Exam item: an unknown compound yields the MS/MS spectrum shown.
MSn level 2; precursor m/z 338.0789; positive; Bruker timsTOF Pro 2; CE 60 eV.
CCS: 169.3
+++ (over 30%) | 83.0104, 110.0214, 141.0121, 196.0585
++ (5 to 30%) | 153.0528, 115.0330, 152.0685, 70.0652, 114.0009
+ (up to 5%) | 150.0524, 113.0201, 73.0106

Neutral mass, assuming [M+H]+: 338.0789 - 1.0073 = 337.0716 Da.
95 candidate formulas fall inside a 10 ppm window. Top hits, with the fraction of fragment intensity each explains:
C15H16FN3OS2 -0.8 ppm, 100%
C9H16ClN7O3S -2.3 ppm, 100%
C12H14F3N3O3S +2.5 ppm, 100%
C10H11N9O3S +3.2 ppm, 100%
C12H17F2N3O2S2 -4.2 ppm, 100%
Both C12H14F3N3O3S and C10H11N9O3S annotate the same product ions, yet the formula is C12H14F3N3O3S (+2.5 ppm, RDBE 6).
Assign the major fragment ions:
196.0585 C7H9F3NO2+, loss of C5H6N2OS
141.0121 C5H5N2OS+, loss of C7H10F3NO2
115.0330 C4H7N2S+, loss of C8H8F3NO3
110.0214 C3H3F3N+, loss of C9H12N2O3S
83.0104 C2H2F3+, loss of C10H13N3O3S
Bond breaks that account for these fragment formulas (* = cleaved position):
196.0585 *C1CCCN1C(=O)OCC(F)(F)F
141.0121 *C(=O)Nc1nc(C)cs1
115.0330 *Nc1nc(C)cs1
83.0104 *CC(F)(F)F
The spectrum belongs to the C12H14F3N3O3S compound Cc1csc(NC(=O)C2CCCN2C(=O)OCC(F)(F)F)n1.
Note: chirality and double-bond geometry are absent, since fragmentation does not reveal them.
